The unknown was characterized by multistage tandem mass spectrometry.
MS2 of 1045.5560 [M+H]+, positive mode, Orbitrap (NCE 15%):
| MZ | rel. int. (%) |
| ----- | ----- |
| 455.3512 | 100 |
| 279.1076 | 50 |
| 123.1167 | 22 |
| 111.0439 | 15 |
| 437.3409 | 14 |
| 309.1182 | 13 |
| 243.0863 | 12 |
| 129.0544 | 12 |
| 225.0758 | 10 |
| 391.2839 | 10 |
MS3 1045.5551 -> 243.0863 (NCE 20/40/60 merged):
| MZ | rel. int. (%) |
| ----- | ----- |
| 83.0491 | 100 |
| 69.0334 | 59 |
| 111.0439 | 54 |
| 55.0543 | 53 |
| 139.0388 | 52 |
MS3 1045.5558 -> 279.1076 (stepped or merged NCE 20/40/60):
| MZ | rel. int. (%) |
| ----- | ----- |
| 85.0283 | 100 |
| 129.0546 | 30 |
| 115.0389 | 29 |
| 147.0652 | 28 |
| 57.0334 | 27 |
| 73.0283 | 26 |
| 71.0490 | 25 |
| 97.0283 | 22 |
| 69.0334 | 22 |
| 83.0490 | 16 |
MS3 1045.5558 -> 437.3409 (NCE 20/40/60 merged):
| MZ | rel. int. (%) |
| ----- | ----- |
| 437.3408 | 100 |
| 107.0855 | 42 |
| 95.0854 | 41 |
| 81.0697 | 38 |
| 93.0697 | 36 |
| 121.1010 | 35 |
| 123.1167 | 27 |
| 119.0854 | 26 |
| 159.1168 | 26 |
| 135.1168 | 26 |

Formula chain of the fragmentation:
C52H85O21+ -(C41H66O13)-> C11H19O8+
C52H85O21+ -(C22H40O19)-> C30H45O2+
What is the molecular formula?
C52H84O21
What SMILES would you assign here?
CC(C)=CC1CC(C)(O)C2C3CCC4C5(C)CCC(OC6OCC(O)C(OC7OC(CO)C(O)C(O)C7OC7OCC(O)C(O)C7O)C6OC6OC(C)C(O)C(O)C6O)C(C)(C)C5CCC4(C)C34COC2(C4)O1
What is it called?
Jujuboside B
Family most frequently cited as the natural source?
Rhamnaceae
